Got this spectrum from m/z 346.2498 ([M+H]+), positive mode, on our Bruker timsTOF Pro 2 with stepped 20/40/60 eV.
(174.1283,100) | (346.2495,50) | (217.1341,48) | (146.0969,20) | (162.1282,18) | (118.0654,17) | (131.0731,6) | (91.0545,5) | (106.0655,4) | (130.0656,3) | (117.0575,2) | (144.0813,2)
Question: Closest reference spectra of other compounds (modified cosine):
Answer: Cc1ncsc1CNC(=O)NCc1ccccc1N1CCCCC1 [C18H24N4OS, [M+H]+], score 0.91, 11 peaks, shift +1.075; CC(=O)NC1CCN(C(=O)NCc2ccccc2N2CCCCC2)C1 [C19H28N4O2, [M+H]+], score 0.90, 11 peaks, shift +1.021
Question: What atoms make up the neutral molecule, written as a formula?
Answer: C20H31N3O2
Question: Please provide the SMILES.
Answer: O=C(NCc1ccccc1N1CCCCC1)NCC1CCCC(O)C1
